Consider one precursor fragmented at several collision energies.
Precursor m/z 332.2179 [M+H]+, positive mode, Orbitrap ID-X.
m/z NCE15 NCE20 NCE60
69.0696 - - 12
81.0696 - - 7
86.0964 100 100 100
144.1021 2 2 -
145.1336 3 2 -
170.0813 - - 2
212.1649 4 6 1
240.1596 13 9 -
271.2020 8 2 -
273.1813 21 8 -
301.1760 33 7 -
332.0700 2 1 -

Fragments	301.1760 C14H25N2O5+, 273.1813 C13H25N2O4+, 240.1596 C13H22NO3+, 86.0964 C5H12N+, 69.0696 C5H9+
Formula	C15H29N3O5
Smiles	CNC(=O)C(NC(=O)C(CC(C)C)C(O)C(=O)NO)C(C)(C)C
Name	Marimastat
